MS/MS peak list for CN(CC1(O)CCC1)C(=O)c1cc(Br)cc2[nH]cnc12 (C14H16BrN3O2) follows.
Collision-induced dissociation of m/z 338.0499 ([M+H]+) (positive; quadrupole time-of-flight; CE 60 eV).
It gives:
(98.0972, 2) C6H12N+ / (116.0372, 36) C7H4N2+ / (140.9341, 4) /
(167.9444, 15) / (194.9557, 100) C7H4BrN2+ / (208.9700, 3)
Collision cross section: 169.0
